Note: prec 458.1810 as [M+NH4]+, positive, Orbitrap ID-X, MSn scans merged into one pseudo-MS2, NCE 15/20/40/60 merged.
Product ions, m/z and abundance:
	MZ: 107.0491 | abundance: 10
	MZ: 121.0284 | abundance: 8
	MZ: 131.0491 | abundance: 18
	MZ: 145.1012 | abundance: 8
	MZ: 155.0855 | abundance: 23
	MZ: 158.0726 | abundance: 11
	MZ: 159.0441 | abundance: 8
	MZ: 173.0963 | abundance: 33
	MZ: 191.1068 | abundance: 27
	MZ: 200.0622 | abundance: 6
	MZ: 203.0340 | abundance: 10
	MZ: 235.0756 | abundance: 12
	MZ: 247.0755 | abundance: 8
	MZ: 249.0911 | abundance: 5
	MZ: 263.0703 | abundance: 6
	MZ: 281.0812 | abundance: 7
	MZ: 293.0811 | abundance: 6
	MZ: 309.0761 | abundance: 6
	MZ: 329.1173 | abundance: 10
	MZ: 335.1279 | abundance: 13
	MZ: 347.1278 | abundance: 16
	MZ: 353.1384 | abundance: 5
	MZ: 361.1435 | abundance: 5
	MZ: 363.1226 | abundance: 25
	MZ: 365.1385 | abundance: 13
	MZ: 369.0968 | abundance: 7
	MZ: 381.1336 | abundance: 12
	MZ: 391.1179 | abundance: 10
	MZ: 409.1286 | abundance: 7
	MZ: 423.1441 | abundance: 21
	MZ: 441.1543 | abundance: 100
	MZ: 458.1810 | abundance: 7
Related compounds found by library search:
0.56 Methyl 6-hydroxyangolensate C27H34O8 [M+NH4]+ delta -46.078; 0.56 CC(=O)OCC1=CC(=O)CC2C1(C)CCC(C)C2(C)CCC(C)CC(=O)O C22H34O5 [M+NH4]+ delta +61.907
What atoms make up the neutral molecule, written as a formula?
C24H24O8
Peak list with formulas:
441.1543 C24H25O8+; 191.1068 C12H15O2+; 173.0963 C12H13O+
How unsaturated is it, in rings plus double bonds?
13
